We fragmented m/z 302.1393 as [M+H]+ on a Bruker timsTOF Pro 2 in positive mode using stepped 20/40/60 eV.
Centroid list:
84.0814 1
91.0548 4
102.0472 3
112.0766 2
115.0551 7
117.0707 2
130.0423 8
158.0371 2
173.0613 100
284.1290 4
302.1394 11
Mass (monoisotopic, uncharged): 301.1314. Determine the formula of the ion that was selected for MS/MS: C17H20NO4+. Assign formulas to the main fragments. 284.1290 C17H18NO3+; 173.0613 C11H9O2+; 130.0423 C9H6O+; 115.0551 C9H7+; 91.0548 C7H7+. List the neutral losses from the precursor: H2O (water) to 284.1290. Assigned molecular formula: C17H19NO4. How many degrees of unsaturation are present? 9. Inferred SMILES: C(=O)(c1coc2ccc(CC)cc12)N1CCCC(C(=O)O)C1.
